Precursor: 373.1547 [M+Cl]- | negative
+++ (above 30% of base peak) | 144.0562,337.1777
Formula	C18H22N6O
Fragments	337.1777 C18H21N6O-, 144.0562 C8H6N3-
Groups	amide; benzene ring; pyrazole
Smiles	CC(C)c1cc(C(=O)NCCn2cc(-c3ccccc3)nn2)n(C)n1
Instrument	Orbitrap ID-X
Collision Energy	NCE 20%
